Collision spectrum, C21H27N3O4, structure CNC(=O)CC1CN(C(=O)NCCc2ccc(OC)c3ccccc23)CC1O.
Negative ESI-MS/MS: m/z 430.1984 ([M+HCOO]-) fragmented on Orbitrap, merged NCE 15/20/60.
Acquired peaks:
Strong, 30-100%:
44.998
Medium, 5-30%:
157.098 [C7H13N2O2-] 384.193 [C21H26N3O4-]
Weak, 0-5%:
72.045 [C3H6NO-] 139.087 [C7H11N2O-] 159.067 203.103 430.198
